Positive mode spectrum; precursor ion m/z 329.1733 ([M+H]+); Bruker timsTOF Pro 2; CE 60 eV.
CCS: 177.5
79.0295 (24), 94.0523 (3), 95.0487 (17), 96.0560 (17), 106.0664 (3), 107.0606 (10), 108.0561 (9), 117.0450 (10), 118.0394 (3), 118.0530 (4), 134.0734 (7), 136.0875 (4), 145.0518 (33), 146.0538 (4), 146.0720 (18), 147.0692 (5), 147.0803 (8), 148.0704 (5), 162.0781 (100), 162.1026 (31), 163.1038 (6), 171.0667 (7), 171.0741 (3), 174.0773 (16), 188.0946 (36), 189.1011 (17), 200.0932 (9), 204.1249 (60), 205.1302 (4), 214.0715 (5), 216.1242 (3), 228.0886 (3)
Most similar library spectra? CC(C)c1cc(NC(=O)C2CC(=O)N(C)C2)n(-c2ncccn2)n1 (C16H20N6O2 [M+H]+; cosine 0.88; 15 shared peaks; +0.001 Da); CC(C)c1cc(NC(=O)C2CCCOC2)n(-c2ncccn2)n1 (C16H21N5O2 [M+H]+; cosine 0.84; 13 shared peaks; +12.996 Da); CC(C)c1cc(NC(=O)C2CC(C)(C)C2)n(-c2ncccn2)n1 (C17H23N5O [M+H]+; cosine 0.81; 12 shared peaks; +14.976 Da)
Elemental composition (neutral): C16H20N6O2
Suggested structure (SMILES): CC(=O)N1CC(C(=O)Nc2cc(C(C)C)nn2-c2ncccn2)C1
